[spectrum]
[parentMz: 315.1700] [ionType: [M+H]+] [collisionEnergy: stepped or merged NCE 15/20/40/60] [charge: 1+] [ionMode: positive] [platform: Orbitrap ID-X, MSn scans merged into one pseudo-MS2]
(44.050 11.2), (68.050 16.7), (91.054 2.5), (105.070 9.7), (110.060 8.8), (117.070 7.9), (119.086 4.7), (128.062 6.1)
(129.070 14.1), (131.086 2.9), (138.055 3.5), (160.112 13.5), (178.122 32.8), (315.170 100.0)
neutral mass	314.1630
candidate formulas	C18H22N2O3 (-1.0 ppm), C10H26N4O5S (+1.1 ppm), C13H23ClN6O (+1.7 ppm); 18 CHNOPSFCl formulas within 5 ppm
formula	C18H22N2O3
smiles	Cc1noc(C)c1CC(=O)N(C)CC1Cc2ccccc2CO1
